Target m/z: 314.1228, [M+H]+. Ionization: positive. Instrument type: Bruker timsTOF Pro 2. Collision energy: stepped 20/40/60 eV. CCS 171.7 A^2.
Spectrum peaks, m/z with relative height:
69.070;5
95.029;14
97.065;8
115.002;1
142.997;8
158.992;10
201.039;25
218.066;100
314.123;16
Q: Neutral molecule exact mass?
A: 313.1148
Q: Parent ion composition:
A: C15H21FNO3S+
Q: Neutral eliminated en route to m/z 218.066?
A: C6H8O
Q: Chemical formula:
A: C15H20FNO3S
Q: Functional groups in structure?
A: amide, sulfone, benzene ring, aryl fluoride
Q: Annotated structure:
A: O=C(NCCCS(=O)(=O)c1cccc(F)c1)C1CCCC1
